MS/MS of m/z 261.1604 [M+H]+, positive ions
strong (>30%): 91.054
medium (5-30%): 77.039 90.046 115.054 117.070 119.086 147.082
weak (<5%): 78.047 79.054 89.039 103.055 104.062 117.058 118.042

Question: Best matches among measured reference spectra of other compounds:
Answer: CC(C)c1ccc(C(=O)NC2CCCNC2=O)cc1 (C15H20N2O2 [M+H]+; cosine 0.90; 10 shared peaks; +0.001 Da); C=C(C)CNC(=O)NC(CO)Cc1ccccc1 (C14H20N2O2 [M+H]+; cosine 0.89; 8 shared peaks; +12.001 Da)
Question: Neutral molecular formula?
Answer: C15H20N2O2
Question: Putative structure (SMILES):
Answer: CCCc1ccc(C(=O)NC2CCCNC2=O)cc1
Question: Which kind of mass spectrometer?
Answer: Bruker timsTOF Pro 2
Question: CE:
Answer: 60 eV
Question: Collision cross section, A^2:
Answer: 165.5
